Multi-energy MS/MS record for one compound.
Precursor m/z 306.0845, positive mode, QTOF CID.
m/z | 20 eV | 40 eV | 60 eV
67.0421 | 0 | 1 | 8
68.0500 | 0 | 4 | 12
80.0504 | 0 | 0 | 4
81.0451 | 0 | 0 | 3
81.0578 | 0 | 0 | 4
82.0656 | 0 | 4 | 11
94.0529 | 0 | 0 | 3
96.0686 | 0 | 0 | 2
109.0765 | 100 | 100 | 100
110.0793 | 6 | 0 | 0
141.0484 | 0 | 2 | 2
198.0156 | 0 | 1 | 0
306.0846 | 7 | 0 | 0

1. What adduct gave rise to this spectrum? [M+H]+
2. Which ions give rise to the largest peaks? 109.0765 C6H9N2+
3. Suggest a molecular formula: C13H15N5S2
4. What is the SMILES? Cn1cncc1CCSc1nnc(-c2cccs2)n1C
